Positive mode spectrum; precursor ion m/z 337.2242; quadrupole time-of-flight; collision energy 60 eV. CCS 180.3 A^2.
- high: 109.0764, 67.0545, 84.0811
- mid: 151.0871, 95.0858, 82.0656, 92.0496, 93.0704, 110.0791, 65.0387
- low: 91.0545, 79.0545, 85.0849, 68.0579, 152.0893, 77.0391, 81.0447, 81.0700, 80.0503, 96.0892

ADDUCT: [M+H]+
FORMULA: C17H28N4O3
SMILES: COCCC1(CNC(=O)NC2(c3noc(C)n3)CCCC2)CCC1
